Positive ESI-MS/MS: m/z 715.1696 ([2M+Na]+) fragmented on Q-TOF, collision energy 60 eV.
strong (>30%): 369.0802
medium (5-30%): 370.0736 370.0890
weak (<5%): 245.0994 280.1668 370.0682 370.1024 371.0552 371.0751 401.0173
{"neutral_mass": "346.0900", "formula": "C16H15FN4O2S"}
